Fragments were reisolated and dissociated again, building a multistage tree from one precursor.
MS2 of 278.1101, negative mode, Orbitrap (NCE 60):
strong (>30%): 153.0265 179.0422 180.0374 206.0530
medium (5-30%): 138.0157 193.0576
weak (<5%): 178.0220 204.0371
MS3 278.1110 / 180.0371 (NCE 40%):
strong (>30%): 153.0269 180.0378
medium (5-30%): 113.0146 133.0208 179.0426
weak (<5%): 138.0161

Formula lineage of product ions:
C14H14F2N3O-, minus C6H10O gives C8H4F2N3-
Adduct	[M-H]-
Formula	C14H15F2N3O
Smiles	N(c1cnc2cc(F)c(F)cc2n1)C1CCC(O)CC1
